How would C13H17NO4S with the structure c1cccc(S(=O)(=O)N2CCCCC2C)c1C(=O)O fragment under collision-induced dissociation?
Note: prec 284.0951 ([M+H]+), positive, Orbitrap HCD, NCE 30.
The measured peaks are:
55.0543 [77] [C4H7+] 83.0856 [100] [C6H11+] 84.0808 [9] [C5H10N+] 100.1122 [15] [C6H14N+] 121.0286 [12] [C7H5O2+] 184.0067 [74] [C7H6NO3S+] 184.9906 [63] [C7H5O4S+] 196.0067 [41] [C8H6NO3S+]
